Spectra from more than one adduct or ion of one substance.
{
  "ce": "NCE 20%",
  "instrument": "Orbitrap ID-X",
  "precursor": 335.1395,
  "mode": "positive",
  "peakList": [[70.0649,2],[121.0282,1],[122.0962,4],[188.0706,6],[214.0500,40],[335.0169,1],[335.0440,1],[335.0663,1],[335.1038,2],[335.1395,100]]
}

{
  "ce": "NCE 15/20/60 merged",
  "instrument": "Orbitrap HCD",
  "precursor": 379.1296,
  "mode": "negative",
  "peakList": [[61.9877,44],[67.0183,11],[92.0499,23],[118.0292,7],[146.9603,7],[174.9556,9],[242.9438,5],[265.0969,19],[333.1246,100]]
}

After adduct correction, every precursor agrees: 334.1322 from 335.1395 as [M+H]+; 334.1314 from 379.1296 as [M+HCOO]-.
formula	C20H18N2O3
fragments	from the [M+HCOO]- precursor, 333.1246 C20H17N2O3-, 118.0292 C7H4NO-, 92.0499 C6H6N-, 67.0183 C4H3O-
smiles	Cc1cc(C)cc(NC(=O)c2ccc(NC(=O)c3ccco3)cc2)c1
